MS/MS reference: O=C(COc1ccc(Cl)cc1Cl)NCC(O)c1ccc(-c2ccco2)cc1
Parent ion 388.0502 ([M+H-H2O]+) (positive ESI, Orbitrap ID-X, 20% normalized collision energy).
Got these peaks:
[227.0940 ... 100% C14H13NO2+, 388.0493 ... 78% C20H16Cl2NO3+, 169.0646 ... 64% C12H9O+, 186.0912 ... 56% C12H12NO+, 198.0912 ... 42% C13H12NO+, 183.0803 ... 18%, 174.9712 ... 13% C7H5Cl2O+, 360.0540 ... 10% C19H16Cl2NO2+, 170.0963 ... 7% C12H12N+, 199.0990 ... 5% C13H13NO+, 226.0859 ... 5% C14H12NO2+, 185.0835 ... 5% C12H11NO+, 168.0808 ... 5% C12H10N+, 157.0645 ... 4% C11H9O+, 165.0696 ... 3%, 141.0696 ... 3% C11H9+]
